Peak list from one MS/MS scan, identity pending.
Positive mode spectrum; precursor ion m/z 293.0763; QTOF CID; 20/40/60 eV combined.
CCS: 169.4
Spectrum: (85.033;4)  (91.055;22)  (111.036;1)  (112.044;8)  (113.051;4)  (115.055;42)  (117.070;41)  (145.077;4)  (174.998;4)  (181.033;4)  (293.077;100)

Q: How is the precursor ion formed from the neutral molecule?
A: [M+H]+
Q: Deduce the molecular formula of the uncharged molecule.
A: C14H13FN2O2S
Q: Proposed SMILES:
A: O=S(=O)(Nc1ccncc1F)c1ccc2c(c1)CCC2
